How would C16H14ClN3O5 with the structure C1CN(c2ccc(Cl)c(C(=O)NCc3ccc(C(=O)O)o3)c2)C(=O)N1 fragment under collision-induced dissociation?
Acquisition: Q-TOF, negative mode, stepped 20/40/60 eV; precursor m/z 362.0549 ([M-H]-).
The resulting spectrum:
121.0763=110
275.0580=237 "C14H12ClN2O2-"
318.0650=1000 "C15H13ClN3O3-"
362.0542=143 "C16H13ClN3O5-"
CCS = 200.7
